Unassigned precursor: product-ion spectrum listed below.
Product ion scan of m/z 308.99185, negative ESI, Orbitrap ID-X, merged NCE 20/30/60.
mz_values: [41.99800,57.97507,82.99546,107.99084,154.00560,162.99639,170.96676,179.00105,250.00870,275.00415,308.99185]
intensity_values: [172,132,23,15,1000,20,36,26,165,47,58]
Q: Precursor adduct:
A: [M-H]-
Q: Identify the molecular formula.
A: C13H11ClN2OS2
Q: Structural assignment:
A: O=C(NC(=S)NCc1cccs1)c1ccc(Cl)cc1
